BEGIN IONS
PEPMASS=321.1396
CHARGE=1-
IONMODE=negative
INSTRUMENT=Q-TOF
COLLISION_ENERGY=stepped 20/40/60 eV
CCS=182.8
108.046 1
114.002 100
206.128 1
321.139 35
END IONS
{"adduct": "[M-H]-", "formula": "C15H22N4O2S", "fragments": "114.002 C4H4NOS-", "smiles": "C(=O)(CCn1c(C)csc1=O)Nc1cc(C(C)(C)C)nn1C", "name": "N-(3-tert-butyl-1-methyl-1H-pyrazol-5-yl)-3-(4-methyl-2-oxo-2,3-dihydro-1,3-thiazol-3-yl)propanamide"}
